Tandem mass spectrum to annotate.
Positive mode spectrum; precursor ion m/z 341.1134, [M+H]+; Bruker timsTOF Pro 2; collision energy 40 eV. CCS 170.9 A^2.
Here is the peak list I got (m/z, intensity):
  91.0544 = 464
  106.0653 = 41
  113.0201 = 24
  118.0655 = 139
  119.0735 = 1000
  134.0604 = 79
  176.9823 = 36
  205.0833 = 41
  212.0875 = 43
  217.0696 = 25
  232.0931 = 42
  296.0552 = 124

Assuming [M+H]+, subtracting the adduct gives 341.1134 - 1.0073 = 340.1061 Da for the neutral.
There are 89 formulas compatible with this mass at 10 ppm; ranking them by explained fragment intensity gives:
C16H18F2N2O2S +1.2 ppm, 100%
C11H16N8O3S -1.4 ppm, 100%
C13H19F3N2O3S -2.1 ppm, 100%
C11H19ClF2N6S +3.7 ppm, 100%
C13H16F4N2O4 +4.4 ppm, 100%
Although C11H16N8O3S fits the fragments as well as C16H18F2N2O2S does, the formula is C16H18F2N2O2S (+1.2 ppm, RDBE 8).
Annotated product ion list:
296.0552 C14H12F2NO2S+, loss of dimethylamine or ethylamine (C2H7N)
176.9823 C6H3F2O2S+, loss of C10H16N2
119.0735 C8H9N+, loss of C8H10F2NO2S
118.0655 C8H8N+, loss of C8H11F2NO2S
106.0653 C7H8N+, loss of C9H11F2NO2S
91.0544 C7H7+, loss of C9H12F2N2O2S; benzyl/tropylium
Which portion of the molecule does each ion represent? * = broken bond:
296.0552 *Cc1ccc(C)c(NS(=O)(=O)c2cccc(F)c2F)c1
176.9823 *S(=O)(=O)c1cccc(F)c1F
119.0735 *Cc1ccc(C)c(N*)c1
118.0655 *Cc1ccc(C)c(N*)c1
The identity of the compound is Cc1ccc(CN(C)C)cc1NS(=O)(=O)c1cccc(F)c1F, formula C16H18F2N2O2S.
